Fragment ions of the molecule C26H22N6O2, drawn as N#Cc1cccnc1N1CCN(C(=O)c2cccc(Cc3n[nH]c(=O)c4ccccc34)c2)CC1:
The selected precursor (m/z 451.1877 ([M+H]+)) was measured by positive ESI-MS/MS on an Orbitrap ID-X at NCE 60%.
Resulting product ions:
strong (>30%): 263.081 235.087
medium (5-30%): 234.079 217.076 208.076 207.092 206.084 190.065
